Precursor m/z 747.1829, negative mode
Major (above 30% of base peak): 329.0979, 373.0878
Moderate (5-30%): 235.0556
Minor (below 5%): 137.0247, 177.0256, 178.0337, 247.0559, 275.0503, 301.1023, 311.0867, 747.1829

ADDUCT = [2M-H]-
FORMULA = C18H18N2O5S
SMILES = Cc1oc(CN(C)C(=O)c2ccc3c(c2)NC(=O)C(C)S3)cc1C(=O)O
INSTRUMENT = Bruker timsTOF Pro 2
COLLISION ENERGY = stepped 20/40/60 eV
CCS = 273.9
